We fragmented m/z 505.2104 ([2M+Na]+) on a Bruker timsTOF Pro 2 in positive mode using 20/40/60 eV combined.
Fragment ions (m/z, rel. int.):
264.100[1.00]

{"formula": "C15H15NO2", "fragments": "264.100 C15H15NNaO2+"}
